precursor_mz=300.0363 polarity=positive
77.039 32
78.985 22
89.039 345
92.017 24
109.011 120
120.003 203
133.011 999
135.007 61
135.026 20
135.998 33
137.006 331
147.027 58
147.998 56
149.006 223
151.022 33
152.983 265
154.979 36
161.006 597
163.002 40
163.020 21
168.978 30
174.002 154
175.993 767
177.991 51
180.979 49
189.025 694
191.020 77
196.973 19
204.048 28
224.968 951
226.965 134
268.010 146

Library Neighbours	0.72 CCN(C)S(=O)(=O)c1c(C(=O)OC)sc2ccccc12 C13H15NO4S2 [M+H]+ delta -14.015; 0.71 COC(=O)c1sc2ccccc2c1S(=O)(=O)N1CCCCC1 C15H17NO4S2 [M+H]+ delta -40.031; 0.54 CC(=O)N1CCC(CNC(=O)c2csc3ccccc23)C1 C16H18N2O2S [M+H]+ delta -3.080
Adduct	[M+H]+
Candidate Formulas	C12H13NO4S2 (+1.4 ppm), C11H8F2N3O3P (+6.3 ppm), C10H10FN5OS2 (-6.9 ppm); 55 CHNOPSFCl formulas within 10 ppm
Formula	C12H13NO4S2
Precursor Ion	C12H14NO4S2+
Fragments	224.968 C9H5O3S2+, 175.993 C9H4O2S+, 161.006 C9H5OS+, 152.983 C7H5S2+, 133.011 C8H5S+
Smiles	COC(=O)c1sc2ccccc2c1S(=O)(=O)N(C)C
Instrument	Bruker timsTOF Pro 2
Collision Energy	40 eV
Ccs	156.6
